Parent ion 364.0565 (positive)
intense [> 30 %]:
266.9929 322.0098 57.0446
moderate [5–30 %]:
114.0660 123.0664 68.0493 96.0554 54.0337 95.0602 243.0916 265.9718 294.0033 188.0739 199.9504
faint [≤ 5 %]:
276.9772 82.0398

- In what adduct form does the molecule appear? [M+H]+
- Molecular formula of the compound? C15H15BrFN5
- Fragment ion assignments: 322.0098 C12H10BrFN5+; 243.0916 C12H10FN5+; 95.0602 C5H7N2+; 82.0398 C3H4N3+
- Which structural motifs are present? benzene ring, imidazole, aryl fluoride, aryl bromide
- Enter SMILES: Cc1nc(-c2cnc(-c3ccc(Br)cc3F)[nH]2)n(C(C)C)n1
- MS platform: Orbitrap ID-X
- CE: NCE 60%
